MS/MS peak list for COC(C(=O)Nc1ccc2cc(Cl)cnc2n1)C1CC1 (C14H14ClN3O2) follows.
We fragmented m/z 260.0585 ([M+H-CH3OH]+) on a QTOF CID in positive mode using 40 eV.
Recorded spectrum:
163.007 (1.00); 203.039 (0.87); 204.030 (0.33); 219.018 (0.69)
CCS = 153.5
